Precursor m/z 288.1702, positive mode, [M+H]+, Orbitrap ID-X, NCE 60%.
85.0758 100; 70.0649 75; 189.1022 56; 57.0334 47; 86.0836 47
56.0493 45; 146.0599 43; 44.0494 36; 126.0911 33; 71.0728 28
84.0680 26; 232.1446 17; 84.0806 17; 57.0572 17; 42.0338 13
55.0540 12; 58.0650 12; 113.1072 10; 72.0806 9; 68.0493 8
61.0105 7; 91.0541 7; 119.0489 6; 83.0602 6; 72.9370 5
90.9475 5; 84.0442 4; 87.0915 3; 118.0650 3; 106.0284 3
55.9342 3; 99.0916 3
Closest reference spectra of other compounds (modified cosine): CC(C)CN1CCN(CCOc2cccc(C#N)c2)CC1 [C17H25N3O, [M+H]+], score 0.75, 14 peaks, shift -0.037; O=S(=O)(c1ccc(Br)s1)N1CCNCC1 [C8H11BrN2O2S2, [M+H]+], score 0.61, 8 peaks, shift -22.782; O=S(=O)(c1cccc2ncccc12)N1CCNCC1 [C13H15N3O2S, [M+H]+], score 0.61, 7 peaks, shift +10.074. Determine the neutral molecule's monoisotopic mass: 287.1634. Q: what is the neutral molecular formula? C16H21N3O2. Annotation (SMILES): CCC(=O)N1CCN(CCOc2ccccc2C#N)CC1.
